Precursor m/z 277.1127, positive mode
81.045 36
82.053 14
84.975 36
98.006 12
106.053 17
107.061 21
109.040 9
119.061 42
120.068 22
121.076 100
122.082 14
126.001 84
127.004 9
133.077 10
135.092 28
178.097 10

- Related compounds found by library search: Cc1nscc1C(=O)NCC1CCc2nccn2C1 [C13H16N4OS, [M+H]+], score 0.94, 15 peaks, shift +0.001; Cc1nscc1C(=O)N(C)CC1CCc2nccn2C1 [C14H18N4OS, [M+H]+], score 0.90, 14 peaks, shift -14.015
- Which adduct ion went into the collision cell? [M+H]+
- Molecular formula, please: C13H16N4OS
- Contained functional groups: amide; imidazole
- Top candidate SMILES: Cc1nscc1C(=O)NCC1CCn2ccnc2C1
- Instrument: Bruker timsTOF Pro 2
- Which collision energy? 60 eV
- CCS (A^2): 163.3
